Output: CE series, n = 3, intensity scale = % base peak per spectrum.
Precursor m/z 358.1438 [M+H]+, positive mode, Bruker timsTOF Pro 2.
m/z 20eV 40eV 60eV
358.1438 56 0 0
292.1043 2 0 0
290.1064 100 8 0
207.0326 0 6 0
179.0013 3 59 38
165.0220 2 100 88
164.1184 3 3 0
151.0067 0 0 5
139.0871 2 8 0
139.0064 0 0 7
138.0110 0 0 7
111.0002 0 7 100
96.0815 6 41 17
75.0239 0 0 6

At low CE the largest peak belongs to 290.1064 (C15H17ClN3O+); by high CE, 111.0002 (C6H4Cl+) is largest.
Write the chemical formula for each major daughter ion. 290.1064 C15H17ClN3O+, 179.0013 C8H4ClN2O+, 165.0220 C8H6ClN2+, 111.0002 C6H4Cl+, 96.0815 C6H10N+. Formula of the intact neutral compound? C18H20ClN5O. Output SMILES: Clc1cccc(-c2noc(CCN3CCC(n4ccnc4)CC3)n2)c1.
